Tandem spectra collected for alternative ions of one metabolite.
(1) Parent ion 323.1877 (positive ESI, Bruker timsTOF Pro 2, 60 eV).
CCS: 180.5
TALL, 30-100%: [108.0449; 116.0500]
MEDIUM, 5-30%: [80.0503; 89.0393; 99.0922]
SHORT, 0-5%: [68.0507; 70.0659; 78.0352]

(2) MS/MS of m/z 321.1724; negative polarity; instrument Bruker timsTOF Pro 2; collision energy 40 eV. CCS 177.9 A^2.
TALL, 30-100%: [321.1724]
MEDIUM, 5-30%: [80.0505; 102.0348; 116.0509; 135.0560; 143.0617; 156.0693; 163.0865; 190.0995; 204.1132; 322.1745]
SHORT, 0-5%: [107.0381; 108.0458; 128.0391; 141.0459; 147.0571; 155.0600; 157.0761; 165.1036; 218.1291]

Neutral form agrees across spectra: 322.1804 from 323.1877 as [M+H]+, 322.1797 from 321.1724 as [M-H]-.
Composition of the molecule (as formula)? C19H22N4O
Annotate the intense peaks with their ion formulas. from the [M+H]+ precursor, 116.0500 C8H6N+; 108.0449 C6H6NO+; 99.0922 C5H11N2+; 89.0393 C7H5+; 80.0503 C5H6N+
SMILES: C1CN(Cc2ccc(C#N)cc2)CCCN1C(=O)c1c[nH]cc1C
